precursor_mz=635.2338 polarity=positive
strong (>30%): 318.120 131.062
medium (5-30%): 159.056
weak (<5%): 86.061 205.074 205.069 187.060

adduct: [2M+H]+
formula: C14H15N5O4
fragments: 318.120 C14H16N5O4+; 86.061 C4H8NO+
smiles: O=C(O)C1COCCN1C(=O)Cc1ccc(-n2cnnn2)cc1
instrument: Bruker timsTOF Pro 2
collision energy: stepped 20/40/60 eV
ccs: 241.4
